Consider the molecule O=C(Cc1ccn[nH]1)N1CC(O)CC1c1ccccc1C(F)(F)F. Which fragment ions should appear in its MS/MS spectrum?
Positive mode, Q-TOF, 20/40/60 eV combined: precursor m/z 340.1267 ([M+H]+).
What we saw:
          mz  abundance %
=========================
      81.045           56
     109.041           25
     127.055            6
     135.049            5
     147.061           16
     154.066           12
     168.077           20
     174.072           22
     177.052            5
     192.083            8
     194.078           24
     214.085           44
     232.095           28
     265.077           10
     305.091            9
     320.121            9
     322.117           26
     340.127          100
